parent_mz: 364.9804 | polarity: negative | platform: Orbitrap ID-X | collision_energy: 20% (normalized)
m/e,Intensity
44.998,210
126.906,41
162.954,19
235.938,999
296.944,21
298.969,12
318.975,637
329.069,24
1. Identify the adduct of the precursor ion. [M+HCOO]-
2. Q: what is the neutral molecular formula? C10H10FIN2O
3. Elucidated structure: O=C(Nc1ccc(I)cc1F)NC1CC1
